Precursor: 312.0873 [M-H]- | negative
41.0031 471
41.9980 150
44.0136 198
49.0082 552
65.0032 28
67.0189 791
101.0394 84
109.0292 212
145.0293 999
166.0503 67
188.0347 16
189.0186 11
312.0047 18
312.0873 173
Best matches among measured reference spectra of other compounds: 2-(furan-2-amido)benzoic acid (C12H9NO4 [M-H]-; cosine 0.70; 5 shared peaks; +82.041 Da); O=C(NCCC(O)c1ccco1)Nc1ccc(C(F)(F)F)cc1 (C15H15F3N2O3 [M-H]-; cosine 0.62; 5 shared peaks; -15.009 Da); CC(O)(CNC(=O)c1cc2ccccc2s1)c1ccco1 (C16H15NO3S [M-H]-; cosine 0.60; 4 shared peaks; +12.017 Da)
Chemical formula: C17H15NO5
Can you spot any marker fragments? 41.9980 = cyanate
Detected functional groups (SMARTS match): amide, alcohol, benzene ring, furan
Q: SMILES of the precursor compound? O=C(NCCC(O)c1ccco1)c1cc(=O)c2ccccc2o1
MS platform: Orbitrap ID-X, MSn scans merged into one pseudo-MS2
Energy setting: stepped or merged NCE 20/30/40/60
